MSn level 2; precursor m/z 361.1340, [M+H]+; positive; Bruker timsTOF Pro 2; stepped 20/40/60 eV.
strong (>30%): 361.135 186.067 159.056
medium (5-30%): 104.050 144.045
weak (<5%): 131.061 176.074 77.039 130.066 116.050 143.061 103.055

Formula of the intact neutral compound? C17H20N4O3S. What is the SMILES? Cc1ccc(-n2cnnc2)c(C(=O)N2CCC3CCC(C2)S3(=O)=O)c1.
